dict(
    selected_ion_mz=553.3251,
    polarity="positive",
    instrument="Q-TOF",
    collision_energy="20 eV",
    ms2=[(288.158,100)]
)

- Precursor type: [2M+Na]+
- Monoisotopic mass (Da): 265.1678
- what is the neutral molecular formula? C15H23NO3
